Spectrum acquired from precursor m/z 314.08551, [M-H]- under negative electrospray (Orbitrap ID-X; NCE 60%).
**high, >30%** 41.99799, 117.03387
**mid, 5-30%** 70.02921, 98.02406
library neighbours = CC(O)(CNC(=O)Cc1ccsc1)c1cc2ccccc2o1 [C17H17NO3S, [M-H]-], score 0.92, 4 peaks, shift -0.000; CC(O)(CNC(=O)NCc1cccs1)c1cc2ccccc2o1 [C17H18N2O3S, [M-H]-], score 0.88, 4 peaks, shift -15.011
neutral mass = 315.0929
candidate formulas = C17H17NO3S (-0.4 ppm), C10H11F6N5 (+2.9 ppm), C11H20Cl2FN3O2 (+3.6 ppm); 25 CHNOPSFCl formulas within 5 ppm
formula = C17H17NO3S
groups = amide; alcohol; benzene ring; furan; thiophene
smiles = CC(O)(CNC(=O)c1cc2ccccc2o1)Cc1ccsc1
